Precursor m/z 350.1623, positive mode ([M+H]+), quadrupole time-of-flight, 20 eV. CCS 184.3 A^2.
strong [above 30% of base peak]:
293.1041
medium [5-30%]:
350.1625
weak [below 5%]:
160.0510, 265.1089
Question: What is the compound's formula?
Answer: C19H19N5O2
Question: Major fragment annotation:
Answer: 293.1041 C16H13N4O2+
Question: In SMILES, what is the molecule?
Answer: Cc1nc2cc(C(=O)Nc3cc(C(=O)NC4CC4)ccc3C)cnc2[nH]1
